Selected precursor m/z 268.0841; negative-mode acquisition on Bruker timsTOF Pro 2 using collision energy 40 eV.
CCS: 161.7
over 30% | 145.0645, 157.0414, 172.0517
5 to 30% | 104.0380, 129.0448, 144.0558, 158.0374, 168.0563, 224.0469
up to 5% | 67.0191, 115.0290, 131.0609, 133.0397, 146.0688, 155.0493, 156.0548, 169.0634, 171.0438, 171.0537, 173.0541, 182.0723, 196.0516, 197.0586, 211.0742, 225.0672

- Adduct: [M-H]-
- Monoisotopic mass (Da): 269.0913
- Product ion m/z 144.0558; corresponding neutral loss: C5H4N2O2
- Elemental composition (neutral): C13H11N5O2
- Key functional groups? amide; benzene ring; furan
- Inferred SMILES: Cc1nnnn1-c1cccc(NC(=O)c2ccco2)c1
